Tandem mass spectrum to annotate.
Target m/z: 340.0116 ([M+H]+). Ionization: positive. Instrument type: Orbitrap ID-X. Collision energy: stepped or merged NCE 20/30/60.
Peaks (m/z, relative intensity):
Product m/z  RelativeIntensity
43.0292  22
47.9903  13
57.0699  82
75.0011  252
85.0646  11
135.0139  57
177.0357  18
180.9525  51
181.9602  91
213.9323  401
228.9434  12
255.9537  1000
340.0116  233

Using [M+H]+, the arithmetic 340.0116 - 1.0073 gives 339.0043 Da for M.
Allowing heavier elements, C13H14BrN3OS fits at +0.7 ppm (RDBE 8).
Observed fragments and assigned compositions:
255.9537 C8H7BrN3S+, loss of C5H8O
57.0699 C4H9+, loss of C9H6BrN3OS; butyl cation
Here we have N-[3-(4-bromophenyl)-1,2,4-thiadiazol-5-yl]-3-methylbutanamide, C13H14BrN3OS, whose SMILES is CC(C)CC(=O)Nc1nc(-c2ccc(Br)cc2)ns1.
